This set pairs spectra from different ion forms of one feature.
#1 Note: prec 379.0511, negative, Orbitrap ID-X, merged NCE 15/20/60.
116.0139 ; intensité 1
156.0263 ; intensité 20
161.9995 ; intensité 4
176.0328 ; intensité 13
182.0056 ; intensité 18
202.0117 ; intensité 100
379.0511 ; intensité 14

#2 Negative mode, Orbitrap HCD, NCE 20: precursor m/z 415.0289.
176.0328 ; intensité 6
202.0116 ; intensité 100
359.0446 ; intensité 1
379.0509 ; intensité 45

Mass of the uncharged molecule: 380.0584 from 379.0511 as [M-H]-; 380.0595 from 415.0289 as [M+Cl]-.
formula: C15H10F6N2O3
fragments: from the [M+Cl]- precursor, 379.0509 C15H9F6N2O3-, 202.0116 C8H3F3NO2-, 176.0328 C7H5F3NO-
smiles: O=C(Nc1cc(C(F)(F)F)ccc1O)Nc1cc(C(F)(F)F)ccc1O
